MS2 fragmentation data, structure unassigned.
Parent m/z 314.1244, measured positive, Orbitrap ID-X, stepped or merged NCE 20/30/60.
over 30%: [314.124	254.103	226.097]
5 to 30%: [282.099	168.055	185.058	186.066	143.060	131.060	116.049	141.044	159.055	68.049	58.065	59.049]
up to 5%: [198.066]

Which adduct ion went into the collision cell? [M+H]+
Label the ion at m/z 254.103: C13H12N5O+
Losses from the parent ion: CH4O (methanol) to 282.099
Give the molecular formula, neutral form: C15H15N5O3
Best-matching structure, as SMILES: CCC(C(=O)OC)n1cnc2c(nnn2-c2ccccc2)c1=O
